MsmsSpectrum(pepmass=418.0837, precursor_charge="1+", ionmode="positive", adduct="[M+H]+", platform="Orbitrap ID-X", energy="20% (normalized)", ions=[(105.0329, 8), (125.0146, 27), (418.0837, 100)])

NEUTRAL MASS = 417.0768
CANDIDATE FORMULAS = C24H16ClNO4 (-0.9 ppm), C9H23Cl2FN5O6P (+4.1 ppm), C14H11N9O7 (-4.1 ppm), C13H11F4N9OS (+5.0 ppm); 123 CHNOPSFCl formulas within 5 ppm
FORMULA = C24H16ClNO4
DIAGNOSTIC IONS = 125.0146 = chlorobenzyl; 105.0329 = benzoyl
SMILES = O=C(c1ccccc1)c1cn(Cc2ccc(Cl)cc2)c2cc3c(cc2c1=O)OCO3
